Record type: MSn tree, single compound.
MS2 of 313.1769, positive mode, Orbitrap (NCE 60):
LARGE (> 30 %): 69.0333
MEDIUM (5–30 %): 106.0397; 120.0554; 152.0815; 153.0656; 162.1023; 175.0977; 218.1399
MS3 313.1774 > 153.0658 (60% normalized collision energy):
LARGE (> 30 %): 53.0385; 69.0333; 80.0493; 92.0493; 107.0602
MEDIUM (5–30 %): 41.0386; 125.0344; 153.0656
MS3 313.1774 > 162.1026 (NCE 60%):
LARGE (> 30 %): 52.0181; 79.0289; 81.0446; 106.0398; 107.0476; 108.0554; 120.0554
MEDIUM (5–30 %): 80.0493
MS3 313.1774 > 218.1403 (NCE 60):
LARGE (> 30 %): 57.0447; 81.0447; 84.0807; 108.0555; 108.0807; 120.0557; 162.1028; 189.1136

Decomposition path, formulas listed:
C16H21N6O+ -(C7H9N3O)-> C9H12N3+
Which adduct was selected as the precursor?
[M+H]+
Neutral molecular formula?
C16H20N6O
Compound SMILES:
O=C(Nc1cnn(-c2ncncc2N2CCCCC2)c1)C1CC1
Proper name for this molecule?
N-{1-[5-(PIPERIDIN-1-YL)PYRIMIDIN-4-YL]-1H-PYRAZOL-4-YL}CYCLOPROPANECARBOXAMIDE
